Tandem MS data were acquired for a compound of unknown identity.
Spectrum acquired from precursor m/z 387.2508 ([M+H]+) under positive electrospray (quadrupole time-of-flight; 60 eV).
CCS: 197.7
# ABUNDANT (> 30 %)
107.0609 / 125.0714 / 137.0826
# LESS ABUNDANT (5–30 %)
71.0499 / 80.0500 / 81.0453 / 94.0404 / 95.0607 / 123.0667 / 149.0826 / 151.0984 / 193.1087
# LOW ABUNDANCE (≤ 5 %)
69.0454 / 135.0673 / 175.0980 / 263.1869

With [M+H]+ as the ion type, we get M = 387.2508 - 1.0073 = 386.2435.
Formula: C20H30N6O2, +1.3 ppm, RDBE 9 (one of 44 candidates at 10 ppm).
Given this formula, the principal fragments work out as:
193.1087 C9H13N4O+, loss of C11H18N2O
149.0826 C7H9N4+, loss of C13H22N2O2
137.0826 C6H9N4+, loss of C14H22N2O2
125.0714 C6H9N2O+, loss of C14H22N4O
107.0609 C6H7N2+, loss of C14H24N4O2
95.0607 C5H7N2+, loss of C15H24N4O2
94.0404 C4H4N3+, loss of C16H27N3O2
81.0453 C4H5N2+, loss of C16H26N4O2
71.0499 C4H7O+, loss of C16H24N6O
The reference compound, CC(C)C1OCCCC1Nc1ccnc(N2CCOC(Cn3cccn3)C2)n1, has the formula C20H30N6O2.
